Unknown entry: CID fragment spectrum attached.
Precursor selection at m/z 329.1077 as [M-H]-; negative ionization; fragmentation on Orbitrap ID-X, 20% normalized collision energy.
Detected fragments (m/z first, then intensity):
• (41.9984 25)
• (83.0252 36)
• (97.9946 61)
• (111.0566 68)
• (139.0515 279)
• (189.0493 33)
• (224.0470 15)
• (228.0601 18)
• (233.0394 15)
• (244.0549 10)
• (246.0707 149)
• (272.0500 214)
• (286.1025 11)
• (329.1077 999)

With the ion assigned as [M-H]-, the free molecule has mass 329.1077 + 1.0073 = 330.1150.
Note: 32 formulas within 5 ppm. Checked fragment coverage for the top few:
C16H18N4O2S -0.2 ppm, 100%
C10H17F3N4O5 -0.4 ppm, 92%
C15H20ClFN2O3 +1.0 ppm, 92%
C8H20ClFN8OS -1.1 ppm, 98%
C14H20FN2O4P +1.5 ppm, 92%
Best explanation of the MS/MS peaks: C16H18N4O2S (-0.2 ppm, RDBE 10).
Annotated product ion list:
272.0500 C13H10N3O2S-, loss of C3H7N
246.0707 C12H12N3OS-, loss of C4H5NO
189.0493 C10H9N2S-, loss of C6H8N2O2
139.0515 C6H7N2O2-, loss of C10H10N2S
111.0566 C5H7N2O-, loss of C11H10N2OS
97.9946 C3H2N2S-, loss of C13H15N2O2
83.0252 C3H3N2O-, loss of C13H14N2OS
Putative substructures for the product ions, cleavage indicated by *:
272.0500 *C(=O)CNC(=O)c1cccc(-n2ccnc2SC)c1
246.0707 *CNC(=O)c1cccc(-n2ccnc2SC)c1
189.0493 *c1cccc(-n2ccnc2SC)c1
139.0515 *C(=O)NCC(=O)NCC=C
It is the C16H18N4O2S compound drawn as C=CCNC(=O)CNC(=O)c1cccc(-n2ccnc2SC)c1.
